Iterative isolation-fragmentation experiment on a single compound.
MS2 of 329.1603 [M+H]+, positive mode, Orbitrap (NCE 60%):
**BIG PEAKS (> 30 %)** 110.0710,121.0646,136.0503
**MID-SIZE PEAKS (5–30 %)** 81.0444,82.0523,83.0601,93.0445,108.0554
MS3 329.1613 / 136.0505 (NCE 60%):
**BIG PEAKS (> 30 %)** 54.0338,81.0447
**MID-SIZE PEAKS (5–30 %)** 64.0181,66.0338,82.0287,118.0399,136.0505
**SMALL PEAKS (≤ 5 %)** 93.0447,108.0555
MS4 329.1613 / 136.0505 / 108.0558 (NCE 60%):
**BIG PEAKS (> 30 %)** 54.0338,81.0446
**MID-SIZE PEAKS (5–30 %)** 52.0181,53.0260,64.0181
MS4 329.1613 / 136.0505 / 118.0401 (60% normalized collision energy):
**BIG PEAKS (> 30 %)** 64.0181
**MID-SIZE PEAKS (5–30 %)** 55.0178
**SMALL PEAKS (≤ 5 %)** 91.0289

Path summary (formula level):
C17H21N4O3+, minus C11H15NO2 gives C6H6N3O+, minus CO gives C5H6N3+
C17H21N4O3+, minus C11H15NO2 gives C6H6N3O+, minus H2O gives C6H4N3+
formula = C17H20N4O3
smiles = COc1cccc(CCCN2C(=O)NC(Cc3cnc[nH]3)C2=O)c1
